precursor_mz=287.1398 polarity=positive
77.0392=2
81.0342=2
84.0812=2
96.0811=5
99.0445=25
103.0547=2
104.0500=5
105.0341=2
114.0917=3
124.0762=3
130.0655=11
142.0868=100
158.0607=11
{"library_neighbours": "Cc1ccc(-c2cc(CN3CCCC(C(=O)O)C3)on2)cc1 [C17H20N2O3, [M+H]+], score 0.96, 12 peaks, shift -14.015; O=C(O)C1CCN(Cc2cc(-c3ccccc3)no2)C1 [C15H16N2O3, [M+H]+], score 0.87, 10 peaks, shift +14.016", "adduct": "[M+H]+", "candidate_formulas": "C16H18N2O3 (+2.7 ppm), C15H23ClO3 (-3.7 ppm), C13H22ClF3O (+4.9 ppm), C9H15FN8O2 (+8.1 ppm); 31 CHNOPSFCl formulas within 10 ppm", "formula": "C16H18N2O3", "fragments": "158.0607 C10H8NO+; 142.0868 C7H12NO2+; 130.0655 C9H8N+; 124.0762 C7H10NO+; 104.0500 C7H6N+; 99.0445 C5H7O2+; 96.0811 C6H10N+", "diagnostic_ions": "84.0812 = tetrahydropyridinium (piperidine type), 77.0392 = phenyl", "rdbe": "9", "smiles": "O=C(O)C1CCCN(Cc2cc(-c3ccccc3)no2)C1", "instrument": "Bruker timsTOF Pro 2", "collision_energy": "40 eV", "ccs": "172.8"}
